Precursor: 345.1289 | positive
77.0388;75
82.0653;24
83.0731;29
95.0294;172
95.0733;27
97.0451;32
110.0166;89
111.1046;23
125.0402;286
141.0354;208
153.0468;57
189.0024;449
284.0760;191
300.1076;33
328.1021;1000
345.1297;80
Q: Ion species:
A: [M+H]+
Q: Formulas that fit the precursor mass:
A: C15H21FN2O4S (+3.0 ppm), C12H26Cl2N4OS (+3.4 ppm), C12H23Cl2FN4O2 (+9.9 ppm); 82 CHNOPSFCl formulas within 10 ppm
Q: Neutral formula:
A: C15H21FN2O4S
Q: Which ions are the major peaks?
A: 328.1021 C15H19FNO4S+; 189.0024 C7H6FO3S+; 125.0402 C7H6FO+
Q: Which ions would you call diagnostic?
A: 77.0388 = phenyl
Q: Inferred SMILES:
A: COc1ccc(S(=O)(=O)N2CCCC(CC(N)=O)CC2)cc1F
Q: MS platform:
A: Bruker timsTOF Pro 2
Q: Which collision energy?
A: 20/40/60 eV combined
Q: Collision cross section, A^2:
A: 174.7
